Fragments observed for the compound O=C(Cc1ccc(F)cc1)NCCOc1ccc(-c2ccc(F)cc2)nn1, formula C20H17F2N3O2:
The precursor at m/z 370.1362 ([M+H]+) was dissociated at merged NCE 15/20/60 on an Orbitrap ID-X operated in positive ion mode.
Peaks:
> 30 % | 109.0446, 180.0820
5–30 % | 44.0493, 191.0617
